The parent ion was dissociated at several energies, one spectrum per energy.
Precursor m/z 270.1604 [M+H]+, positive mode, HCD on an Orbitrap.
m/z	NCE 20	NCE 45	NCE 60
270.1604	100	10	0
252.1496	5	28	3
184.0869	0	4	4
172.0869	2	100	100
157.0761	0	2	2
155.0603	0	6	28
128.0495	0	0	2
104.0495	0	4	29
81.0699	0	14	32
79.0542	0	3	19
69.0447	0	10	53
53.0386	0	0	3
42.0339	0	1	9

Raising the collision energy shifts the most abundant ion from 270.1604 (C16H20N3O+) to 172.0869 (C10H10N3+).
Main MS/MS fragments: 252.1496 C16H18N3+, 172.0869 C10H10N3+, 155.0603 C10H7N2+, 81.0699 C6H9+, 79.0542 C6H7+
State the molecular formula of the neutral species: C16H19N3O
Resolved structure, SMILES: OC1CCCCC1Nc1ccnc(-c2ccccc2)n1
